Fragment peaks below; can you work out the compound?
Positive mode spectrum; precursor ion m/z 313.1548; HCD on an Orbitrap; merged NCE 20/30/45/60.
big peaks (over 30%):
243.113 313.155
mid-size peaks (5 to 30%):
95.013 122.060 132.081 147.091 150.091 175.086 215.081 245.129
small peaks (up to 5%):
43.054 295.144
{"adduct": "[M+H]+", "formula": "C18H20N2O3", "smiles": "CC(C)C(=O)N1CCCc2ccc(NC(=O)c3ccco3)cc21"}
